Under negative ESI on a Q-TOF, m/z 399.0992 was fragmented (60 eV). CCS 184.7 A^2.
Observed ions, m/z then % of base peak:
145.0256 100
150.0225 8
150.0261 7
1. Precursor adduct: [M-H]-
2. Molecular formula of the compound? C18H19F3N2O3S
3. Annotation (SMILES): O=S(=O)(c1cccc(NCc2ccccc2C(F)(F)F)c1)N1CCOCC1
4. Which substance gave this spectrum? 3-(morpholine-4-sulfonyl)-N-{[2-(trifluoromethyl)phenyl]methyl}aniline
